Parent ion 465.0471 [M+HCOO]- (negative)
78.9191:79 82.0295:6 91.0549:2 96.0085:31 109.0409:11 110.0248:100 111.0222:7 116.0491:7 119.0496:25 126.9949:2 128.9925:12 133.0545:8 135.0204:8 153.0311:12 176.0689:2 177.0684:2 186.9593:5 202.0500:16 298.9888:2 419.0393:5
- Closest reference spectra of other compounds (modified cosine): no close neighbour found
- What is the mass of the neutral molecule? 420.0485
- What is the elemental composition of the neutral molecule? C19H18BrFN2O3
- Exercise: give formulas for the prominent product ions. 202.0500 C11H8NO3-, 119.0496 C8H7O-, 110.0248 C5H4NO2-, 96.0085 C4H2NO2-, 78.9191 Br-
- For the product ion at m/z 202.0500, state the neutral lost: C9H11BrFNO2
- Structure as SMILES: C(=O)(CN1C(=O)C2C3C=CC(C3)C2C1=O)NCCc1ccc(F)c(Br)c1
- Instrument: Bruker timsTOF Pro 2
- Collision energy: 60 eV
- Collision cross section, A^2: 198.5
